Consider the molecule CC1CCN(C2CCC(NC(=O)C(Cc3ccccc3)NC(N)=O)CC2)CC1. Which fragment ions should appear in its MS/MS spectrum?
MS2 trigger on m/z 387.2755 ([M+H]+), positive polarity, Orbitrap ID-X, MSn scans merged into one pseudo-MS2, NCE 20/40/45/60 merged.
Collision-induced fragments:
```text
51.0229 : 45 C4H3+
65.0385 : 13 C5H5+
77.0385 : 34 C6H5+
81.0698 : 32 C6H9+
91.0542 : 32 C7H7+
95.0491 : 44 C6H7O+
98.0963 : 16 C6H12N+
100.1120 : 34 C6H14N+
103.0541 : 100 C8H7+
120.0806 : 64 C8H10N+
197.2012 : 55 C12H25N2+
387.2754 : 13 C22H35N4O2+
```
